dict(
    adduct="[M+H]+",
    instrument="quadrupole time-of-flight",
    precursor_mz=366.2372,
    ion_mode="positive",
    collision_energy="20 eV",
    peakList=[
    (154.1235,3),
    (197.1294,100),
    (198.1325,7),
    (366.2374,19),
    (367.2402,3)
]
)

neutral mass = 365.2290
formula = C17H30F3N3O2
fragments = 197.1294 C10H17N2O2+
smiles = CN(C)C(=O)CC1CCN(C(=O)NC(CC(C)(C)C)C(F)(F)F)CC1
name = 4-[(dimethylcarbamoyl)methyl]-N-(1,1,1-trifluoro-4,4-dimethylpentan-2-yl)piperidine-1-carboxamide
